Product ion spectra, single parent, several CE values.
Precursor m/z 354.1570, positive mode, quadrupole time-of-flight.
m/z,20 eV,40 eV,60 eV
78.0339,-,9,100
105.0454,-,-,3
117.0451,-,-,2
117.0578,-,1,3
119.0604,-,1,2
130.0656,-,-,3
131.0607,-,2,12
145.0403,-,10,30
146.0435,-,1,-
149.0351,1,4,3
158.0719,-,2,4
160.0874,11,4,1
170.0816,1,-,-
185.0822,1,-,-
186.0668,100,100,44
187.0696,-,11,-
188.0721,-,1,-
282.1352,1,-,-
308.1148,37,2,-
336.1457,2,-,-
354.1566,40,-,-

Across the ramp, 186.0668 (C10H8N3O+) is the base peak at the low end and 78.0339 (C5H4N+) at the high end.
{"adduct": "[M+H]+", "fragments": "308.1148 C16H14N5O2+; 186.0668 C10H8N3O+; 160.0874 C9H10N3+; 78.0339 C5H4N+", "formula": "C18H19N5O3", "smiles": "CCOC(=O)c1cc(NC(=O)c2cnn(-c3ccccn3)c2C)cn1C", "name": "ethyl 1-methyl-4-[5-methyl-1-(pyridin-2-yl)-1H-pyrazole-4-amido]-1H-pyrrole-2-carboxylate"}
